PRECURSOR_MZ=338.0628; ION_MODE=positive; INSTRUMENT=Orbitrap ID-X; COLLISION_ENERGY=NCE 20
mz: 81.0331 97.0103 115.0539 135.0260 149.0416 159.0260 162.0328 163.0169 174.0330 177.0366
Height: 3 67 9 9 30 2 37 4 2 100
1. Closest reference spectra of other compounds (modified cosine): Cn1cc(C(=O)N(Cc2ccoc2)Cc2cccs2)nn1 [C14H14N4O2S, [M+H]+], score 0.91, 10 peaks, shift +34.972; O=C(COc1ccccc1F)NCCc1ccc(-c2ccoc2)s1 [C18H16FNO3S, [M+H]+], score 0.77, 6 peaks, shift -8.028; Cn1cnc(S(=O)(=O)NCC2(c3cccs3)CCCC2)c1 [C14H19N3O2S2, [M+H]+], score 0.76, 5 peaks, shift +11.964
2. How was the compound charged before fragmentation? [M+H]+
3. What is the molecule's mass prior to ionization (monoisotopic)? 337.0555
4. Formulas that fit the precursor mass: C8H14F3N3O6S (-0.1 ppm), C14H15N3O3S2 (+0.1 ppm), C12H17FNO5PS (+1.8 ppm), C9H22Cl2N3O2PS (+2.3 ppm), C9H7F4N7O3 (+2.6 ppm); 50 CHNOPSFCl formulas within 5 ppm
5. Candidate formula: C14H15N3O3S2
6. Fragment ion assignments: 177.0366 C10H9OS+, 162.0328 C4H8N3O2S+, 97.0103 C5H5S+, 81.0331 C5H5O+
7. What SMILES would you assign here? Cn1cnc(S(=O)(=O)N(Cc2ccoc2)Cc2cccs2)c1
